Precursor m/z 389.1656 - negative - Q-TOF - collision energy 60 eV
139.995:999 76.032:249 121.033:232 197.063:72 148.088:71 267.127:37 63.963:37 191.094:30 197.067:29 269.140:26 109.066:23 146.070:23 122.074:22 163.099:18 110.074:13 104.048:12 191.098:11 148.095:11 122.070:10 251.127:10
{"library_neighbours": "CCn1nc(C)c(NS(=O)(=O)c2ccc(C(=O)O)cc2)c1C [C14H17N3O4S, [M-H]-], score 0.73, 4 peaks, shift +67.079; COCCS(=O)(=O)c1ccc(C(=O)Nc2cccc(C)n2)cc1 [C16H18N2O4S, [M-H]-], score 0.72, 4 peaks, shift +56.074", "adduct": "[M-H]-", "formula": "C19H26N4O3S", "fragments": "197.063 C10H13O2S-, 121.033 C4H9O2S-, 76.032 C6H4-", "smiles": "CCCCS(=O)(=O)c1ccc(C(=O)NC2CCc3nc(CC)nn3C2)cc1"}
